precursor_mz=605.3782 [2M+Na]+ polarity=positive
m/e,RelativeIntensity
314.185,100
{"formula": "C16H25N3O2", "instrument": "Bruker timsTOF Pro 2", "collision_energy": "20 eV", "ccs": "250.4"}
